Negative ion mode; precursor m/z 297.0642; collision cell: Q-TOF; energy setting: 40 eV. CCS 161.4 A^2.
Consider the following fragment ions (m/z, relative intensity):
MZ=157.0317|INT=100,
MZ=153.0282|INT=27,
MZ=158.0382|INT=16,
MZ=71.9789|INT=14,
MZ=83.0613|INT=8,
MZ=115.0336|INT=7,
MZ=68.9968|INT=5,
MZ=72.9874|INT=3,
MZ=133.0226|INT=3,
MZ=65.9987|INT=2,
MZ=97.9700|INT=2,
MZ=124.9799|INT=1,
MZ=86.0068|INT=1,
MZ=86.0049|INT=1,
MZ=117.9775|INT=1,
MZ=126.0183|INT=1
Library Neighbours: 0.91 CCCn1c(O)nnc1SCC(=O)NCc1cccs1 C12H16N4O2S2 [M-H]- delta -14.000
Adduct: [M-H]-
Formula: C9H13F3N4O2S
Groups: amide; thioether; trifluoromethyl
Smiles: CCCn1c(SCC(=O)NCC(F)(F)F)n[nH]c1=O
